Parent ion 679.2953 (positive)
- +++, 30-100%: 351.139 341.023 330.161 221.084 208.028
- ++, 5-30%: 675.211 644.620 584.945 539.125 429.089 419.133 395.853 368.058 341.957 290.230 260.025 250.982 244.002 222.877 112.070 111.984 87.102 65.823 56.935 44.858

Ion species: [2M+Na]+
So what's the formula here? C17H20N4O3
Which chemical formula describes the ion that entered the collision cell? C34H40N8NaO6+
Any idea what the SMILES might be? COc1nn(C)cc1CNC(=O)NC(C)c1cc2ccccc2o1
Name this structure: 1-[(1R)-1-(1-benzofuran-2-yl)ethyl]-3-[(3-methoxy-1-methyl-1H-pyrazol-4-yl)methyl]urea
Which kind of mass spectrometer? Bruker timsTOF Pro 2
Energy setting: 20/40/60 eV combined
Collision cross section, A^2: 239.0
